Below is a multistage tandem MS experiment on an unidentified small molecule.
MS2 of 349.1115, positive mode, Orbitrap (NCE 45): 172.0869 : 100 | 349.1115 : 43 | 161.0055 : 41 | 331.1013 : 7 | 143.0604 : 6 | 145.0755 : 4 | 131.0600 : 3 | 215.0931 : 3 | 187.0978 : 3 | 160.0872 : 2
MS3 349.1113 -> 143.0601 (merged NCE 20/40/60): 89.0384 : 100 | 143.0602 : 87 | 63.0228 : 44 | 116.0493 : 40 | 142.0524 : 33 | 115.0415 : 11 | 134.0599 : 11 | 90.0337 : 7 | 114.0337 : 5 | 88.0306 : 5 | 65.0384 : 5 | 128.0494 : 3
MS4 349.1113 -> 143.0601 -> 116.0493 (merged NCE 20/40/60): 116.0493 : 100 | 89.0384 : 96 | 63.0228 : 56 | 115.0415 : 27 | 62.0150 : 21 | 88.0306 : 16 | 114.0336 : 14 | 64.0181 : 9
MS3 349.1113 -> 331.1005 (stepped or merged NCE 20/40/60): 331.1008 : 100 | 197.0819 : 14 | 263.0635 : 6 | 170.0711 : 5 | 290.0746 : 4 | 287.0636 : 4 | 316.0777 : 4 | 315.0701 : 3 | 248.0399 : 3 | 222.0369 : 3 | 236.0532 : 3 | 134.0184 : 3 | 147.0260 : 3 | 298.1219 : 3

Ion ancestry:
C19H17N4OS+ -(C10H10N2OS)-> C9H7N2+ -(CHN)-> C8H6N+
C19H17N4OS+ -(H2O)-> C19H15N4S+
What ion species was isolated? [M+H]+. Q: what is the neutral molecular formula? C19H16N4OS. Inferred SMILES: Cn1cc(-c2ccc(CNC(=O)c3cc4ccccc4s3)cn2)cn1.
